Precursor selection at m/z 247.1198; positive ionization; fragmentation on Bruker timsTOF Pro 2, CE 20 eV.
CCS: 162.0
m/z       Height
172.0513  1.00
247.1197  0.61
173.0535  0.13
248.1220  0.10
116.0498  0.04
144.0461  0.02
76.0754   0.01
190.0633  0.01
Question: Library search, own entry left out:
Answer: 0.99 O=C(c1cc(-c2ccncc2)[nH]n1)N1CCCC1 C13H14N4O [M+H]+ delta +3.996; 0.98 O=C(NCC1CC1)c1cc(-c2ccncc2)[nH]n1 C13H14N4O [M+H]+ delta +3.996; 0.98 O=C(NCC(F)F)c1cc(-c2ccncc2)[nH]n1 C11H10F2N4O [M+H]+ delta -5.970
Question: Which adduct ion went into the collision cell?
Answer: [M+H]+
Question: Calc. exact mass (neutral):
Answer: 246.1117
Question: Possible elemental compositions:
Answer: C7H17F3N4S (-0.3 ppm), C12H14N4O2 (+3.4 ppm), C12H22OS2 (+5.3 ppm), C9H18ClF3N2 (+5.9 ppm), C11H18O6 (+8.9 ppm); 11 CHNOPSFCl formulas within 10 ppm
Question: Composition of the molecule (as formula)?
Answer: C12H14N4O2
Question: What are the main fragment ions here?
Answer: 172.0513 C9H6N3O+
Question: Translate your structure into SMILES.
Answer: O=C(NCCCO)c1cc(-c2ccncc2)[nH]n1
